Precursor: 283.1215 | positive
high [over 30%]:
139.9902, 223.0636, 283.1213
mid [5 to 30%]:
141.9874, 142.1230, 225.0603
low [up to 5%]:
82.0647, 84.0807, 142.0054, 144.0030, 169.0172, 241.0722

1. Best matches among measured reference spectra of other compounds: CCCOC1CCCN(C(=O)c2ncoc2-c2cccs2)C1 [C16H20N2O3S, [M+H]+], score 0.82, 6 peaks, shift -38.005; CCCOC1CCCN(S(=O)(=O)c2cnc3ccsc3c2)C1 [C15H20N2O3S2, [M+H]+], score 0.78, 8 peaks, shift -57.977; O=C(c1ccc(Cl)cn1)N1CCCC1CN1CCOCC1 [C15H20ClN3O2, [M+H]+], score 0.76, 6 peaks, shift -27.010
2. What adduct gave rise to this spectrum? [M+H]+
3. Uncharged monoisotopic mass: 282.1135
4. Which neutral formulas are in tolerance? C14H19ClN2O2 (+2.5 ppm), C7H13F3N8O (-7.9 ppm), C10H23N2O3PS (-8.8 ppm), C15H14N4O2 (+9.0 ppm); 28 CHNOPSFCl formulas within 10 ppm
5. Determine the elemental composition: C14H19ClN2O2
6. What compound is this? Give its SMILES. CCCOC1CCCN(C(=O)c2cncc(Cl)c2)C1
7. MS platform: Bruker timsTOF Pro 2
8. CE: 20 eV
9. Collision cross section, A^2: 167.1
